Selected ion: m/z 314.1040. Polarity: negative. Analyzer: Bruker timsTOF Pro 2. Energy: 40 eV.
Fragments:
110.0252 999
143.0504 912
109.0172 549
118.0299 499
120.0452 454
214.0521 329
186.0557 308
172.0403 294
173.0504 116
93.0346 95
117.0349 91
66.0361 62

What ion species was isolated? [M-H]-. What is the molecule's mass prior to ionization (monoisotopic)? 315.1107. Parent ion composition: C17H16NO5-. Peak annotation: 143.0504 C10H7O-; 120.0452 C7H6NO-; 118.0299 C7H4NO-; 110.0252 C5H4NO2-; 109.0172 C5H3NO2-. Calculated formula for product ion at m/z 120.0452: C7H6NO-. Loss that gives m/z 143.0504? C7H9NO4. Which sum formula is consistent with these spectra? C17H17NO5. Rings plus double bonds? 10. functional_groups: carboxylic acid, amide, benzene ring, furan. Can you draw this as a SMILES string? CC1(C)CC(NC(=O)c2ccc(C(=O)O)o2)c2ccccc2O1.
